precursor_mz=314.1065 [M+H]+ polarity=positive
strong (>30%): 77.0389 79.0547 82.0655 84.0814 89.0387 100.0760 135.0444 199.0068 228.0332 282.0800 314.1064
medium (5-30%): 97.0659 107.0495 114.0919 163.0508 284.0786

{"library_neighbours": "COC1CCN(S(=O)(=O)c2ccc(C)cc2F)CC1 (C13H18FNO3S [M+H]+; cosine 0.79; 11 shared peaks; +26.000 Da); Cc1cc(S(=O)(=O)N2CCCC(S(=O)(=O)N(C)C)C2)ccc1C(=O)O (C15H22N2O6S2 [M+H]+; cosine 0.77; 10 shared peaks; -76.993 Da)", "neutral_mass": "313.0984", "formula": "C14H19NO5S", "fragments": "282.0800 C13H16NO4S+, 228.0332 C9H10NO4S+, 199.0068 C8H7O4S+, 135.0444 C8H7O2+, 100.0760 C5H10NO+", "groups": "carboxylic acid; methoxy; sulfonamide; benzene ring; piperidine", "smiles": "COC1CCN(S(=O)(=O)c2ccc(CC(=O)O)cc2)CC1", "instrument": "Bruker timsTOF Pro 2", "collision_energy": "20/40/60 eV combined", "ccs": "170.0"}
